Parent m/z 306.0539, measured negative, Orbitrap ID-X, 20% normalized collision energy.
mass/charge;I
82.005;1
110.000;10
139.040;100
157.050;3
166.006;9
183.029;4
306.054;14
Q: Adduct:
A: [M-H]-
Q: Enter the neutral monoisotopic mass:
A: 307.0611
Q: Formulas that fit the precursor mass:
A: C15H14ClNO4 (+0.1 ppm), C10H11F2N3O6 (-1.4 ppm), C14H6FN7O (-2.0 ppm), C9H6F5N7 (+2.3 ppm); 30 CHNOPSFCl formulas within 5 ppm
Q: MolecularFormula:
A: C15H14ClNO4
Q: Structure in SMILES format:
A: c1(Cl)ccccc1CNC(=O)c1cc(=O)c(OCC)co1
